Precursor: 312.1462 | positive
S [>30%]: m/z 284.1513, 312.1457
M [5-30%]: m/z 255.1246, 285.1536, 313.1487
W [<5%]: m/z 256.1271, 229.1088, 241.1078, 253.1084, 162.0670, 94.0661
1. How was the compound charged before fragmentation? [M+H]+
2. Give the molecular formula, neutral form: C16H17N5O2
3. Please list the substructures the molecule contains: amide; lactam; pyridine; piperazine
4. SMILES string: Cc1cccc(C(=O)Nc2ccc(N3CCNC(=O)C3)nc2)n1
5. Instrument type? Bruker timsTOF Pro 2
6. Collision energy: 20 eV
7. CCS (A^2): 181.1
